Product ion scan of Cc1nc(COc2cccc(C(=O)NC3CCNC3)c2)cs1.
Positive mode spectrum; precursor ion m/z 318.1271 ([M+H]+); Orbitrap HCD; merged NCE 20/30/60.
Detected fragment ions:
above 30% of base peak | 70.9947 112.0213 232.0429 318.1270
5-30% | 44.9792 70.0650 91.0539 121.0281 130.0319 135.0259 147.0437 163.0209 176.0527 204.0478
below 5% | 181.0796
